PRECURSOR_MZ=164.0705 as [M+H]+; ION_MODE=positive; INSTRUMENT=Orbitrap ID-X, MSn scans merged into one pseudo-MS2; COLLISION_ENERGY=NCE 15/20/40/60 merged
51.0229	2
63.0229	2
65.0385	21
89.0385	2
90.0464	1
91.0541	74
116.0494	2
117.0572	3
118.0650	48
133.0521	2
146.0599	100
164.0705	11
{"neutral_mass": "163.0633", "formula": "C9H9NO2", "precursor_ion": "C9H10NO2+", "fragments": "146.0599 C9H8NO+; 118.0650 C8H8N+; 117.0572 C8H7N+; 91.0541 C7H7+", "groups": "carboxylic acid; aniline nitrogen; benzene ring", "smiles": "O=C(O)c1cccc2c1NCC2"}
